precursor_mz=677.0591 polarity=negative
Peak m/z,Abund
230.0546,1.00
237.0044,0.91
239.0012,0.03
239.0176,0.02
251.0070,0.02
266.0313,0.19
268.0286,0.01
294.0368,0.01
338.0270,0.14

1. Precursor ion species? [2M-H]-
2. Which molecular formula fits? C13H8ClF2N5O2
3. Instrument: Bruker timsTOF Pro 2
4. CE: 40 eV
5. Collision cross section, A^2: 232.8
